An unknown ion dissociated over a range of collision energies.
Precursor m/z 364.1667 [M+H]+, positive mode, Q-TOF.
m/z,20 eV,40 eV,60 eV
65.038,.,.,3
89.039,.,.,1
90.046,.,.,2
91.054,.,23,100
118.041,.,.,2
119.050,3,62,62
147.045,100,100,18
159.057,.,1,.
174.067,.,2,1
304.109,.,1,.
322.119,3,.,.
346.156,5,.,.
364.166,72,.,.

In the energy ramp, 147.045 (C9H7O2+) starts as the base peak and 91.054 (C7H7+) ends as it.
Note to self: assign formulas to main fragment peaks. 147.045 C9H7O2+; 119.050 C8H7O+; 91.054 C7H7+. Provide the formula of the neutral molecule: C21H21N3O3. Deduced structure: CC(C)N(Cc1nc2ccccc2c(=O)[nH]1)C(=O)c1ccc2c(c1)COC2.
